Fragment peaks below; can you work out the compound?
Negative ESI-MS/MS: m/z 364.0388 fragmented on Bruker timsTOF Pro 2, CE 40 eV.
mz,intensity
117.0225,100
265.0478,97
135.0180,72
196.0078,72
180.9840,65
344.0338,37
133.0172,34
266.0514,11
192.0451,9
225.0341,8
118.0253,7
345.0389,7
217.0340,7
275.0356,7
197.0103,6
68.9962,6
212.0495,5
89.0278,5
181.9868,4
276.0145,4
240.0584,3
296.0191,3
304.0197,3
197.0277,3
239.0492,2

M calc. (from [M-H]-): 364.0388 + 1.0073 = 365.0461 Da
Accurate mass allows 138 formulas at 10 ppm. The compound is C13H11F4N3O3S (+1.0 ppm, 8 rings plus double bonds).
Assign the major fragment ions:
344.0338 C13H9F3N3O3S-, loss of hydrogen fluoride (FH)
196.0078 C8H6NO3S-, loss of C5H4F4N2
180.9840 C7H3NO3S-, loss of C6H7F4N2
135.0180 C4H2F3N2-, loss of C9H8FNO3S
117.0225 C7H3NO-, loss of C6H7F4N2O2S
Matched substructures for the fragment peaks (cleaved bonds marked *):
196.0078 *C(=O)Nc1cc(S(C)(=O)=O)ccc1*
135.0180 *n1ccc(C(F)(F)F)n1
Note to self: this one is CS(=O)(=O)c1ccc(F)c(NC(=O)Cn2ccc(C(F)(F)F)n2)c1, C13H11F4N3O3S.
